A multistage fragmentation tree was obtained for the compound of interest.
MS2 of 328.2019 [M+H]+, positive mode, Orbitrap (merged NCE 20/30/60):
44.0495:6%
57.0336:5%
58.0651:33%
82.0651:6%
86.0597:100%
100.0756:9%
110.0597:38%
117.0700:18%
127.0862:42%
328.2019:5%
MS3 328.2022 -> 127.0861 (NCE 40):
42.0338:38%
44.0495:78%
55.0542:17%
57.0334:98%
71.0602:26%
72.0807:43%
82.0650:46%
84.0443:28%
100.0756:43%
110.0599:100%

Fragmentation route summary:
C19H26N3O2+ -(C13H15NO)-> C6H11N2O+
Formula: C19H25N3O2
Smiles: CCc1onc(C)c1NC(=O)NCC1CCc2ccccc2CC1
